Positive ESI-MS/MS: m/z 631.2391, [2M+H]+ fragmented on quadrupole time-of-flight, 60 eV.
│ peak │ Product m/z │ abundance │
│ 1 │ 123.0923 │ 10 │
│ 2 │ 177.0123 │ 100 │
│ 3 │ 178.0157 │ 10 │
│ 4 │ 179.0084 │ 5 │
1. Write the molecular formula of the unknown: C15H17N5OS
2. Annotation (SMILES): s1c(C(=O)NCCc2c(C)n[nH]c2C)ccc1-c1cc[nH]n1
